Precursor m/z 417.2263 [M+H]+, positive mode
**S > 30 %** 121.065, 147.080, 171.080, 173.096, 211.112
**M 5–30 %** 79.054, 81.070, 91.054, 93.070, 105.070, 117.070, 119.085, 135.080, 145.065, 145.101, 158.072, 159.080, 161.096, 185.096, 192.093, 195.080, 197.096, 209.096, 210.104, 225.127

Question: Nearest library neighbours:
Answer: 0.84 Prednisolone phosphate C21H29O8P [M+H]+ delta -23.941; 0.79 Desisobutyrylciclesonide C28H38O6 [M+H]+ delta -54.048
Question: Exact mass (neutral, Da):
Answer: 416.2199
Question: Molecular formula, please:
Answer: C24H32O6
Question: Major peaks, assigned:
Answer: 171.080 C12H11O+; 147.080 C10H11O+; 121.065 C8H9O+
Question: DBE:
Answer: 9
Question: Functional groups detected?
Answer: ketone, alcohol, steroid-type tetracycle
Question: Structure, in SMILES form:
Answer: CC1(C)OC2CC3C4CCC5=CC(=O)C=CC5(C)C4C(O)CC3(C)C2(C(=O)CO)O1
Question: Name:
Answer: Desonide
Question: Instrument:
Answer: Orbitrap ID-X
Question: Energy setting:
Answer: 60% (normalized)
